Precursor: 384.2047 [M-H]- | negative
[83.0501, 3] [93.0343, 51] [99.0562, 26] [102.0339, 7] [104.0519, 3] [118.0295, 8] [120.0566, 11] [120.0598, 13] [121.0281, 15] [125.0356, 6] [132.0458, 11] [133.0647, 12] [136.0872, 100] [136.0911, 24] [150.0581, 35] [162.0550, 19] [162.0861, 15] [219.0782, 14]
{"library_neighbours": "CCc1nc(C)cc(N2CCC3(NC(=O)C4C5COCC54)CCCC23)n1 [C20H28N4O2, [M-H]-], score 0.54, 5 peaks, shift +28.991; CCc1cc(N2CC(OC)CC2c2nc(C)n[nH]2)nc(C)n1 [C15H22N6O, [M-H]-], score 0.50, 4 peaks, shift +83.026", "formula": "C20H27N5O3", "rdbe": "10", "groups": "amide; benzene ring", "smiles": "CCOc1ccccc1C(=O)NCC(=O)N1CCn2c(C(C)C)nnc2C1C", "instrument": "Bruker timsTOF Pro 2", "collision_energy": "60 eV", "ccs": "191.9"}
